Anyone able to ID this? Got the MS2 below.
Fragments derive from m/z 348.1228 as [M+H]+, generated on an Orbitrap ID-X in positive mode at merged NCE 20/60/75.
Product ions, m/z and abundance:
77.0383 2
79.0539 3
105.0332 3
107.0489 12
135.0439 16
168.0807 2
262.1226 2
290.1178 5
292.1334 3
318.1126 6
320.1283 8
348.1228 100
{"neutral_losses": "CO (carbon monoxide) to 320.1283; CH2O (formaldehyde) to 318.1126", "formula": "C21H17NO4", "groups": "benzene ring; pyridine", "smiles": "c1cc2c(cc1Cc1cncc(Cc3ccc4c(c3)OCO4)c1)OCO2"}
